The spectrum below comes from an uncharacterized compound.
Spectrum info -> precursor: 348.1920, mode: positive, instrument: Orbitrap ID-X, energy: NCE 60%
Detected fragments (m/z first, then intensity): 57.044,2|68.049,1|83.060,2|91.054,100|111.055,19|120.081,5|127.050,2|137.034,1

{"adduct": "[M+H]+", "neutral_mass": "347.1845", "precursor_ion": "C18H26N3O4+", "fragments": "120.081 C8H10N+, 111.055 C5H7N2O+, 91.054 C7H7+", "diagnostic_ions": "91.054 = benzyl/tropylium", "formula": "C18H25N3O4", "rdbe": "8", "groups": "ester; tertiary amine; carbamate; benzene ring", "smiles": "CCOC(=O)C1CN(Cc2ccccc2)CCC1=NNC(=O)OCC"}
